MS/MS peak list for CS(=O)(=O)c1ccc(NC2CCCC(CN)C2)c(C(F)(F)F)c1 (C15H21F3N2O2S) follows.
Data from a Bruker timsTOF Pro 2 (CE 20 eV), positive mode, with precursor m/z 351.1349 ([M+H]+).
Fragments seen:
- tall, 30-100%: 95.0862 [C7H11+],112.1129 [C7H14N+],291.1167 [C15H19N2O2S+],334.1085 [C15H19F3NO2S+]
- medium, 5-30%: 293.1154,311.1233 [C15H20FN2O2S+],351.1348 [C15H22F3N2O2S+]
- short, 0-5%: 197.0387,212.1320,235.0537,331.1291 [C15H21F2N2O2S+]
